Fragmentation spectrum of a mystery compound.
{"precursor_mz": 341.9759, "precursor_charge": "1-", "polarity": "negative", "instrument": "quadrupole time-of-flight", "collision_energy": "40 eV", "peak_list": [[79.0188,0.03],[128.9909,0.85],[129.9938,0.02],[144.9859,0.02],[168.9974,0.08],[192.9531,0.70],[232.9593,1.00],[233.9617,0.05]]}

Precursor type [M-H]-; M(neutral) = 341.9759 + 1.0073 = 342.9832 Da.
Formula: C12H7ClFN3O4S, +0.6 ppm, RDBE 10 (one of 105 candidates at 10 ppm).
Product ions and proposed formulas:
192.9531 C6H3ClFO2S-, loss of C6H3N3O2
128.9909 C6H3ClF-, loss of C6H3N3O4S
The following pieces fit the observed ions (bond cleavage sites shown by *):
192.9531 *S(=O)(=O)c1ccc(F)c(Cl)c1
128.9909 *c1ccc(F)c(Cl)c1
This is 3-chloro-4-fluoro-N-[5-(furan-2-yl)-1,3,4-oxadiazol-2-yl]benzene-1-sulfonamide (C12H7ClFN3O4S): O=S(=O)(Nc1nnc(-c2ccco2)o1)c1ccc(F)c(Cl)c1
